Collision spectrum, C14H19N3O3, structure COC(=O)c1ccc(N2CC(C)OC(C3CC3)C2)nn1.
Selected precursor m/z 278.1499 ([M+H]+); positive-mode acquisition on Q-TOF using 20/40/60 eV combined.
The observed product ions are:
over 30%: m/z 246.1255 [C13H16N3O2+], 278.1512 [C14H20N3O3+]
5 to 30%: m/z 218.1188, 264.1355 [C13H18N3O3+]
up to 5%: m/z 194.0932 [C9H12N3O2+], 77.0397 [C6H5+], 91.0552 [C7H7+], 79.0554 [C6H7+], 95.0152
